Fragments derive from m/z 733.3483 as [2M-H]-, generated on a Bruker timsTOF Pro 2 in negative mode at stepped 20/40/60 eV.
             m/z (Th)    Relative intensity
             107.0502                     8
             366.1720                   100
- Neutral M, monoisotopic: 367.1784
- What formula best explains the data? C22H25NO4
- Which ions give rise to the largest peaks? 366.1720 C22H24NO4-; 107.0502 C7H7O-
- Proposed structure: Cc1ccc(OC2CCN(C(=O)CCc3ccc(C(=O)O)cc3)CC2)cc1
